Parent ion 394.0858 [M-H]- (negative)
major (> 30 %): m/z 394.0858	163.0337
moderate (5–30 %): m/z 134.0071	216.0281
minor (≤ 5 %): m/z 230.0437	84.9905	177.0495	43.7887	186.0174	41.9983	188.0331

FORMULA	C18H16F3N3O2S
FRAGMENTS	216.0281 C9H5F3NO2-, 163.0337 C8H7N2S-, 134.0071 C7H4NS-
RDBE	11
GROUPS	amide, benzene ring, thiazole, trifluoromethyl
SMILES	CN(CC(=O)NCc1ccc(OC(F)(F)F)cc1)c1nc2ccccc2s1
INSTRUMENT	Orbitrap ID-X
COLLISION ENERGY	NCE 20
